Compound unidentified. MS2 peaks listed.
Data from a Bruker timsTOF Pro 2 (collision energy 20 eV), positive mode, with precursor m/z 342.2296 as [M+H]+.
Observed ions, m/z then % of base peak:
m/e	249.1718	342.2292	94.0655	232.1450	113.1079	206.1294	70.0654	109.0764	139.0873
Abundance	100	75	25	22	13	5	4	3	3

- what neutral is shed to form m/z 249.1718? C6H7N
- What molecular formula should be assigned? C19H27N5O
- Structure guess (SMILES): Cn1ccc(CNC(=O)NC2CCN(CCc3ccncc3)CC2)c1
